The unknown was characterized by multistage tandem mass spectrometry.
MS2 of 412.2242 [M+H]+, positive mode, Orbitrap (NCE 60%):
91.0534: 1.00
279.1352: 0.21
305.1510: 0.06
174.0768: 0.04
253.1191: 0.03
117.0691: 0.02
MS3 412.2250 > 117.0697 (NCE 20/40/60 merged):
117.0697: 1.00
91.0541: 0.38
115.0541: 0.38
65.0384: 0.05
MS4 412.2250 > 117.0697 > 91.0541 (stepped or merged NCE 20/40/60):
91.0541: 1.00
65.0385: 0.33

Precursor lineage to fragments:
C24H26N7+ -(C15H17N7)-> C9H9+ -(C2H2)-> C7H7+
Q: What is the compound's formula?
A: C24H25N7
Q: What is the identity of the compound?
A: N-benzyl-2-(4-benzylpiperazin-1-yl)pteridin-4-amine
Q: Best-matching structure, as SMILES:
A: c1ccc(CNc2nc(N3CCN(Cc4ccccc4)CC3)nc3nccnc23)cc1
